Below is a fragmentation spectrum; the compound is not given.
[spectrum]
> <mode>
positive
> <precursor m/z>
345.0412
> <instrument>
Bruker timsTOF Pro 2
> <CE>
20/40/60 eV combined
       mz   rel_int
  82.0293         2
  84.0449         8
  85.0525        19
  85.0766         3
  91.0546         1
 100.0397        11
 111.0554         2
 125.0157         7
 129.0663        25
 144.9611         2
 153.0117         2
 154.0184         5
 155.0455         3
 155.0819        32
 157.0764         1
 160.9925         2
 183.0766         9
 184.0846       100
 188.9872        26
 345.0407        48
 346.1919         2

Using [M+H]+, the arithmetic 345.0412 - 1.0073 gives 344.0339 Da for M.
How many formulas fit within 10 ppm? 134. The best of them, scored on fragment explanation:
C11H15Cl2FN2O5 -0.8 ppm, 99%
C9H11ClF2N4O6 +1.2 ppm, 99%
C11H13N4O5PS -1.5 ppm, 99%
C14H14Cl2N2O4 +2.5 ppm, 99%
Fragment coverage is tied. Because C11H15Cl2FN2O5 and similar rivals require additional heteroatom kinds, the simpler C14H14Cl2N2O4 is chosen (+2.5 ppm; RDBE 8).
Product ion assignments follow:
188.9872 C8H7Cl2O+, loss of C6H8N2O3
184.0846 C8H12N2O3+, loss of C6H3Cl2O
183.0766 C8H11N2O3+, loss of C6H4Cl2O
155.0819 C7H11N2O2+, loss of C7H4Cl2O2
129.0663 C5H9N2O2+, loss of C9H6Cl2O2
100.0397 C4H6NO2+, loss of C10H9Cl2NO2
85.0525 C4H7NO+, loss of C10H8Cl2NO3
Confirmed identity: 2-[2-(2,4-dichlorophenoxy)propanoyl]-5-oxa-2,7-diazaspiro[3.4]octan-6-one, C14H14Cl2N2O4, CC(Oc1ccc(Cl)cc1Cl)C(=O)N1CC2(CNC(=O)O2)C1
